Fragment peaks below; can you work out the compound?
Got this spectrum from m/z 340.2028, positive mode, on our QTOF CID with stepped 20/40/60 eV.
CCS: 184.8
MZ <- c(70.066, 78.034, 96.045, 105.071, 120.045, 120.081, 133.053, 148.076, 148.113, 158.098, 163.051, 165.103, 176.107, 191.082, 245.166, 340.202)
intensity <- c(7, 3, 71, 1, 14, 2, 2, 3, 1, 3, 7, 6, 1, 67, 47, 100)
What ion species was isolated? [M+H]+. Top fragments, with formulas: 245.166 C15H21N2O+; 191.082 C10H11N2O2+; 96.045 C5H6NO+. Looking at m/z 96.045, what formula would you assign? C5H6NO+. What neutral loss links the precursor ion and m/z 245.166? C5H5NO. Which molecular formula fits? C20H25N3O2. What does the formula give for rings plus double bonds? 10. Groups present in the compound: urea, benzene ring, pyridine, pyrrolidine. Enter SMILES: CCc1cccc(CC)c1NC(=O)N1CCC(Oc2cccnc2)C1. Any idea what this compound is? N-(2,6-diethylphenyl)-3-(pyridin-3-yloxy)pyrrolidine-1-carboxamide.
